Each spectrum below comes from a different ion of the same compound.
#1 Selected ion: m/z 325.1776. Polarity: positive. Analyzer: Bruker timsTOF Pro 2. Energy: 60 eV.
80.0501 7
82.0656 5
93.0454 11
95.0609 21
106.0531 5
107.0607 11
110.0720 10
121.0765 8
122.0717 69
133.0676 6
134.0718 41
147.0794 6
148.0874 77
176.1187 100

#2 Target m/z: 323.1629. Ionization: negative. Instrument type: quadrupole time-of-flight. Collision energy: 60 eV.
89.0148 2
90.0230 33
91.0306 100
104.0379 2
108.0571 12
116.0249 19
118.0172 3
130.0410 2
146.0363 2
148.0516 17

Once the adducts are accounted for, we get 324.1703 from 325.1776 as [M+H]+; 324.1702 from 323.1629 as [M-H]-.
{"formula": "C17H20N6O", "fragments": "from the [M+H]+ precursor, 176.1187 C10H14N3+, 148.0874 C8H10N3+, 134.0718 C7H8N3+, 122.0717 C6H8N3+, 95.0609 C5H7N2+", "smiles": "Cc1ccc(N2CCCC(N(C)C(=O)c3cc(C#N)c[nH]3)C2)nn1"}
